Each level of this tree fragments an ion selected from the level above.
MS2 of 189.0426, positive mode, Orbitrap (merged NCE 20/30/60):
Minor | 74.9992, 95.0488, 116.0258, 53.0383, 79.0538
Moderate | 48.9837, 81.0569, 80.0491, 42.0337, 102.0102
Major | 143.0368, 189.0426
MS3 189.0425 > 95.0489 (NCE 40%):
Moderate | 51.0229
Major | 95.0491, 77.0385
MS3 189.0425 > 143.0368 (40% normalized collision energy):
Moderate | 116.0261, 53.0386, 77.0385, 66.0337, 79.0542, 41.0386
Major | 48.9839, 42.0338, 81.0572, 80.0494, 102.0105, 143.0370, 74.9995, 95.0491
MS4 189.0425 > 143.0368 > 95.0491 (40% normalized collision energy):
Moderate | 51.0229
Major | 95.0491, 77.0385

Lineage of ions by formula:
C7H10ClN2O2+ -(CH2O2)-> C6H8ClN2+
ADDUCT: [M+H]+
FORMULA: C7H9ClN2O2
SMILES: Cc1nn(CC(=O)O)c(C)c1Cl
